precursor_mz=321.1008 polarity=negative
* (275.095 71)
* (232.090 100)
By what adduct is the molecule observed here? [M+HCOO]-
Candidate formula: C13H13FN4O2
Interpreted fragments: 275.095 C13H12FN4O2-; 232.090 C12H11FN3O-
Structure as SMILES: Cn1cc(C(=O)NC(C(N)=O)c2ccc(F)cc2)cn1
MS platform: Bruker timsTOF Pro 2
Collision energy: 20 eV
Collision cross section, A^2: 172.8
